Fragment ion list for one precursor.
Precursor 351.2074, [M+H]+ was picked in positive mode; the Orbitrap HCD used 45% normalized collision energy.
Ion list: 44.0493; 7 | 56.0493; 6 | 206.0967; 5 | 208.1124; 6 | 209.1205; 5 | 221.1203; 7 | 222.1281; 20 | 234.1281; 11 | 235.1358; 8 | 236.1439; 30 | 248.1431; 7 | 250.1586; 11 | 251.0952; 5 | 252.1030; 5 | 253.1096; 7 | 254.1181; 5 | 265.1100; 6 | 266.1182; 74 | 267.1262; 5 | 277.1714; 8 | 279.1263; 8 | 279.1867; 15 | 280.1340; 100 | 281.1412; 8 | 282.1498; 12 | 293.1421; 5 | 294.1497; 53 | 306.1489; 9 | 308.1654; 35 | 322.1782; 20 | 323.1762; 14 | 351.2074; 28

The [M+H]+ assignment implies a neutral mass of 351.2074 - 1.0073 = 350.2001 Da.
Of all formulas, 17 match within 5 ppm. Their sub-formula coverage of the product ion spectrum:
C22H26N2O2 +2.0 ppm, 96%
C12H24F2N8O2 +3.1 ppm, 88%
C14H30N4O4S +3.8 ppm, 94%
Tied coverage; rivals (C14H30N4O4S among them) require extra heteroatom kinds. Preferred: C22H26N2O2, +2.0 ppm, RDBE 11.
Explained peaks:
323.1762 C20H23N2O2+, loss of ethylene (C2H4)
308.1654 C20H22NO2+, loss of C2H5N
294.1497 C19H20NO2+, loss of C3H7N
282.1498 C18H20NO2+, loss of C4H7N
280.1340 C18H18NO2+, loss of C4H9N
279.1867 C19H23N2+, loss of C3H4O2
266.1182 C17H16NO2+, loss of C5H11N
236.1439 C17H18N+, loss of C5H9NO2
222.1281 C16H16N+, loss of C6H11NO2
Proposed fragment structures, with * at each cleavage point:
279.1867 *C1=CC2(CC)CCCN3CCc4c(n1c1ccccc41)C32
These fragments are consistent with vinpocetine, C22H26N2O2 (N12CCCC3(CC)C=C(C(=O)OCC)n4c(c(c5ccccc54)CC1)C23).
Record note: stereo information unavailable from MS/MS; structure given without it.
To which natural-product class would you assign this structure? Alkaloids > Tryptophan alkaloids
In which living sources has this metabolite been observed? Catharanthus roseus
